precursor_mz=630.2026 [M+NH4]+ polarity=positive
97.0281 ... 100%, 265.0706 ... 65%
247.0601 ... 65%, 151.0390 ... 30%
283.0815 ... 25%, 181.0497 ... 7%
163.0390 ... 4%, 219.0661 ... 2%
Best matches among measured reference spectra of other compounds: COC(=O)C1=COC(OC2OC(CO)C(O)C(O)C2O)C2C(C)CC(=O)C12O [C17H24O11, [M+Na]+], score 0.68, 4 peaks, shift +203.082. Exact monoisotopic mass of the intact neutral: 612.1690. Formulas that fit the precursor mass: C27H32O16 (-0.4 ppm), C23H37ClN4O9S2 (-0.4 ppm), C23H35F6N2O4PS2 (+1.3 ppm), C19H30F2N10O7S2 (-3.4 ppm), C20H36Cl2F2N6O7S (-3.8 ppm); 483 CHNOPSFCl formulas within 5 ppm. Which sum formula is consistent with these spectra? C27H32O16. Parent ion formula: C27H36NO16+. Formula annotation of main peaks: 265.0706 C13H13O6+, 247.0601 C13H11O5+, 97.0281 C5H5O2+. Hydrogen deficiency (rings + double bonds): 12. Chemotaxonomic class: Hydrolyzable tannins. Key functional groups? carboxylic acid; ester; phenol; alcohol; methoxy; glycoside; benzene ring. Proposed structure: O1C(CO)C(O)C(O)C(OC2OCC(O)(COC(=O)c3ccc(O)c(OC)c3)C2O)C1Oc1ccc(C(=O)O)cc1OC. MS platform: Orbitrap ID-X. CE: stepped or merged NCE 15/20/60.
